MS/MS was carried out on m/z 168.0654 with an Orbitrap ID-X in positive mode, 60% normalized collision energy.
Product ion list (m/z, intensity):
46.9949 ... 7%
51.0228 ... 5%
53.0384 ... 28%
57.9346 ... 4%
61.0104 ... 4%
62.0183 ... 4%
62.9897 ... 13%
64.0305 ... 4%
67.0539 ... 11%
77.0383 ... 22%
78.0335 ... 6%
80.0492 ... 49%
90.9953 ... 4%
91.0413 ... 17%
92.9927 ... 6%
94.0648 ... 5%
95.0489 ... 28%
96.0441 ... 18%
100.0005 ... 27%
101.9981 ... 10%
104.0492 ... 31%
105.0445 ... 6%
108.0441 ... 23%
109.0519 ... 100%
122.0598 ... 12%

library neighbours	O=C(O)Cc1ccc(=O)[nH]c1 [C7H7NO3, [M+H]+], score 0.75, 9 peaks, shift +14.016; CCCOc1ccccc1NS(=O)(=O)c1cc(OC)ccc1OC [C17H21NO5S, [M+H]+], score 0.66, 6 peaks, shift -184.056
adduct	[M+H]+
candidate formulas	C6H11F2NS (+0.6 ppm), C8H9NO3 (-0.7 ppm)
formula	C8H9NO3
precursor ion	C8H10NO3+
smiles	O=C(O)CCc1ccc(=O)[nH]c1
